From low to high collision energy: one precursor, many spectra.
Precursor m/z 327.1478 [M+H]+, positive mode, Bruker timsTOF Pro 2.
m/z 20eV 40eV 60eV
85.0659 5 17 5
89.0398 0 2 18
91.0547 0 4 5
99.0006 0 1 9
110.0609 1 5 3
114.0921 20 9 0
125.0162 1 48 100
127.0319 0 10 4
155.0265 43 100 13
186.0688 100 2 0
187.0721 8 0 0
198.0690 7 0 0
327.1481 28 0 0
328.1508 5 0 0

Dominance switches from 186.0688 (C9H13ClNO+) to 125.0162 (C7H6Cl+) across the collision energy range.
What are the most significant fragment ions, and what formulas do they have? 186.0688 C9H13ClNO+, 155.0265 C8H8ClO+, 127.0319 C7H8Cl+, 125.0162 C7H6Cl+, 114.0921 C6H12NO+, 89.0398 C7H5+, 85.0659 C5H9O+
Composition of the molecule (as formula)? C16H23ClN2O3
Structure, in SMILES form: COc1ccc(Cl)cc1CN(C)C(=O)C1(OC)CCNCC1
